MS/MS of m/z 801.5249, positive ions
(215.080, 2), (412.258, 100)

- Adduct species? [2M+Na]+
- Neutral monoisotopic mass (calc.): 389.2678
- From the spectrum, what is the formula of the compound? C22H35N3O3
- Assign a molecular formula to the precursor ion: C44H70N6NaO6+
- What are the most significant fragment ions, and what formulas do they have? 412.258 C22H35N3NaO3+
- Enter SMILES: CCn1ccnc1C1OCCC1C(=O)N(CC1CCCO1)C1CCC(C)CC1
- MS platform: Bruker timsTOF Pro 2
- Which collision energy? 60 eV
- Collision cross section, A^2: 285.5
